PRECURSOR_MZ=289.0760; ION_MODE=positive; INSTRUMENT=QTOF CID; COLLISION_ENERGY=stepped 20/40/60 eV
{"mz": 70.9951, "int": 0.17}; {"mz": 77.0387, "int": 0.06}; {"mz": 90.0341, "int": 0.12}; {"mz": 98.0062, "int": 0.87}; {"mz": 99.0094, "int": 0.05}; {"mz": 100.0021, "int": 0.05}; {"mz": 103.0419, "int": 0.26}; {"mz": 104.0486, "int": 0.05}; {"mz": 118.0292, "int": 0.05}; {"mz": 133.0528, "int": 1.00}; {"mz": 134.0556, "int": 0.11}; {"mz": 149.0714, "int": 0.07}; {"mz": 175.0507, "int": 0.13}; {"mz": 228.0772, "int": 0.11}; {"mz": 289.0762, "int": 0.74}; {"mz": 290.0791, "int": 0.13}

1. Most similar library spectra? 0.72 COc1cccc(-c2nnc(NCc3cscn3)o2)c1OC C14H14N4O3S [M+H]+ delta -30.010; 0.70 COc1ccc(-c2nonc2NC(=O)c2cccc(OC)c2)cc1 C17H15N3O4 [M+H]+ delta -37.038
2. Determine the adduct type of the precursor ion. [M+H]+
3. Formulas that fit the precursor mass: C13H12N4O2S (+2.2 ppm), C10H11ClF2N6 (-5.1 ppm), C20H13Cl (-6.4 ppm), C9H12N4O7 (-6.5 ppm); 50 CHNOPSFCl formulas within 10 ppm
4. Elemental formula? C13H12N4O2S
5. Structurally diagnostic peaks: 77.0387 = phenyl
6. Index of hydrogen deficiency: 10
7. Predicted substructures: methoxy, benzene ring, thiazole
8. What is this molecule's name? 5-(4-methoxyphenyl)-N-[(1,3-thiazol-4-yl)methyl]-1,3,4-oxadiazol-2-amine
9. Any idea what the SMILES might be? COc1ccc(-c2nnc(NCc3cscn3)o2)cc1
